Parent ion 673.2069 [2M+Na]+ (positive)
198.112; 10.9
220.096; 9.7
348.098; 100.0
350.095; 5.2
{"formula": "C16H20ClNO4", "precursor_ion": "C32H40Cl2N2NaO8+", "fragments": "220.096 C10H15NNaO3+, 198.112 C10H16NO3+", "smiles": "CC1(C(=O)O)CCN(C(=O)CCCOc2ccccc2Cl)C1", "instrument": "Bruker timsTOF Pro 2", "collision_energy": "60 eV", "ccs": "231.8"}
